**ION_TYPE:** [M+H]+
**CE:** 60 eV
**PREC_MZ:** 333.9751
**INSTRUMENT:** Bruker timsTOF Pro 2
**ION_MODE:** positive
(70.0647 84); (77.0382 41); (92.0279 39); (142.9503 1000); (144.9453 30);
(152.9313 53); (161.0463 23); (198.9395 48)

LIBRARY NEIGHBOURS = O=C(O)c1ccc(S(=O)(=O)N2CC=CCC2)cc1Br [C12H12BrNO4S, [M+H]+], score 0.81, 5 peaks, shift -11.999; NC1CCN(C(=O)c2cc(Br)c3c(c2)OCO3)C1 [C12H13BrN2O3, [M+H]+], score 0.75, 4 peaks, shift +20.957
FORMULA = C11H12BrNO4S
FRAGMENTS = 198.9395 C7H4BrO2+; 77.0382 C6H5+; 70.0647 C4H8N+
SMILES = O=C(O)c1ccc(S(=O)(=O)N2CCCC2)c(Br)c1
